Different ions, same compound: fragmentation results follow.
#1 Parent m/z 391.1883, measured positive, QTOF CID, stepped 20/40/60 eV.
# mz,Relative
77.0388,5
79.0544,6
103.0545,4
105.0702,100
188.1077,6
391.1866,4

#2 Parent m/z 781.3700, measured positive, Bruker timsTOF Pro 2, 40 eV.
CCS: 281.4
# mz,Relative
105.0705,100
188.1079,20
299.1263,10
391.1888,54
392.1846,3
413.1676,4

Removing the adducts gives 390.1810 from 391.1883 as [M+H]+; 390.1814 from 781.3700 as [2M+H]+.
Predicted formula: C21H22N6O2. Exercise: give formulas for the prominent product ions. from the [2M+H]+ precursor, 391.1888 C21H23N6O2+, 299.1263 C14H15N6O2+, 188.1079 C12H14NO+, 105.0705 C8H9+. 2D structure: Cc1ccc(CN2C(=O)CCC2C(=O)NCc2nnnn2-c2ccccc2)cc1. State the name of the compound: 1-[(4-methylphenyl)methyl]-5-oxo-N-[(1-phenyl-1H-1,2,3,4-tetrazol-5-yl)methyl]pyrrolidine-2-carboxamide.
